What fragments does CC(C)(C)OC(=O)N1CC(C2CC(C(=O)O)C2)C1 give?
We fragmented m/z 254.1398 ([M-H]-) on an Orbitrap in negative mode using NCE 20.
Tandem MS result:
{"mz_values": [41.9980,73.0652,136.0762,154.0869,180.0662,198.0768,254.1397],
 "intensity_values": [3,2,15,18,5,10,100]}
